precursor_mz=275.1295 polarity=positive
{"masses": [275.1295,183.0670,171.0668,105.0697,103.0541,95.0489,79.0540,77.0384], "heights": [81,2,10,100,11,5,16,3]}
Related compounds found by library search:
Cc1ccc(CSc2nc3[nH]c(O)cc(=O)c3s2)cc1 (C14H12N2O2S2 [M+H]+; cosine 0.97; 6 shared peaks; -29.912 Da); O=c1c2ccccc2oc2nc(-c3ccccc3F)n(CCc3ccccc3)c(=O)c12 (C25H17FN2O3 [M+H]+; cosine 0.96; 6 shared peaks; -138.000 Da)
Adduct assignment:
[M+H]+
Proposed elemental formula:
C17H14N4
Diagnostic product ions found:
77.0384 = phenyl
How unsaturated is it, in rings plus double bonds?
13
Deduced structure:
N#Cc1ccc2ncnc(NCCc3ccccc3)c2c1
Structure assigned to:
Senexin A
Which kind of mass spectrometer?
Orbitrap ID-X
Collision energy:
NCE 20/45/60 merged
